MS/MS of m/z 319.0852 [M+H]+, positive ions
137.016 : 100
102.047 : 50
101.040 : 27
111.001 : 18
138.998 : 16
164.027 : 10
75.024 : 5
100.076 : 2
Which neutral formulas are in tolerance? C15H7FN8 (+0.5 ppm), C16H15ClN2O3 (+2.5 ppm), C13H19Cl2F3O (+4.5 ppm); 76 CHNOPSFCl formulas within 10 ppm. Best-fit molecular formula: C16H15ClN2O3. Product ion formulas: 164.027 C9H7ClN+; 111.001 C6H4Cl+; 75.024 C6H3+. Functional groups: amide; benzene ring; aryl chloride. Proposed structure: O=C(Cc1coc(-c2ccc(Cl)cc2)n1)NC1C2COCC21. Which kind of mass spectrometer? Bruker timsTOF Pro 2. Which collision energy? 60 eV. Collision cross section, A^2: 178.6.
